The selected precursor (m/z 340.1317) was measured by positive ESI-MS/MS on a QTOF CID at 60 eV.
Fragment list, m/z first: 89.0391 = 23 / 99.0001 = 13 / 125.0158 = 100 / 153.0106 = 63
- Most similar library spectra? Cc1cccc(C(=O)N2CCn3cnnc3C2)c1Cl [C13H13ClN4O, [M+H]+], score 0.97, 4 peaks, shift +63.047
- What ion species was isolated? [M+H]+
- Formula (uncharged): C17H22ClNO4
- Identify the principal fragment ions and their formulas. 153.0106 C8H6ClO+; 125.0158 C7H6Cl+; 89.0391 C7H5+
- Class-specific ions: 125.0158 = chlorobenzyl
- 2D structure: CCOC(=O)C(NC(=O)c1ccc(C)cc1Cl)C1CCOCC1
